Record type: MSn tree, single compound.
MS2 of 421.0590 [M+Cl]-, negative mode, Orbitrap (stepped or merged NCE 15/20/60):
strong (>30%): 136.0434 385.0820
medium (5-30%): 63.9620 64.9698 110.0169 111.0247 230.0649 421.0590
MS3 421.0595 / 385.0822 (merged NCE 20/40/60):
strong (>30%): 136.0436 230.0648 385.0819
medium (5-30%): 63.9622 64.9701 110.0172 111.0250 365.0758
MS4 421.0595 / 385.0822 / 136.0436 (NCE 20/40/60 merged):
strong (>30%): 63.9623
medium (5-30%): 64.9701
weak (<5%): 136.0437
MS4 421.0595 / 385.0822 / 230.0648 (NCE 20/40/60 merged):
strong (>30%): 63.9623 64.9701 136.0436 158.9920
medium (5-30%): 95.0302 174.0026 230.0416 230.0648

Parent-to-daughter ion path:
C17H17ClF3N2O3S-, minus ClH gives C17H16F3N2O3S-, minus C13H6F3NO gives C4H10NO2S-
Q: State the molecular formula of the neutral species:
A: C17H17F3N2O3S
Q: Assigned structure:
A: CCC(C)NS(=O)(=O)c1ccc(F)c(C(=O)Nc2ccc(F)c(F)c2)c1
